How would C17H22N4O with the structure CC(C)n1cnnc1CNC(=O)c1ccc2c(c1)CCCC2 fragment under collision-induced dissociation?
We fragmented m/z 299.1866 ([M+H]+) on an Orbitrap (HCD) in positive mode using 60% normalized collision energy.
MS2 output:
91.0538 49 C7H7+
115.0539 2 C9H7+
116.0617 11 C9H8+
129.0695 13 C10H9+
131.0852 12 C10H11+
149.0957 21
159.0800 100 C11H11O+
